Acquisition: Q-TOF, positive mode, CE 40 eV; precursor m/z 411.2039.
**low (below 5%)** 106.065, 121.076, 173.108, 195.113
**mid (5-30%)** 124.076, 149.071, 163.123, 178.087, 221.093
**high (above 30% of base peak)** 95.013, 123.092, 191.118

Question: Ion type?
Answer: [M+H]+
Question: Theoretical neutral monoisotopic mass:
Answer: 410.1954
Question: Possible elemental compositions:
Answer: C25H25F3N2 (-0.9 ppm), C15H31F4N2O4P (+2.1 ppm), C22H26N4O4 (+3.0 ppm); 104 CHNOPSFCl formulas within 10 ppm
Question: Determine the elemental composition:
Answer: C22H26N4O4
Question: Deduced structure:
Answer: Cc1ccc(NC(=O)C2CC2)cc1NC(=O)NC1CCN(C(=O)c2ccoc2)CC1
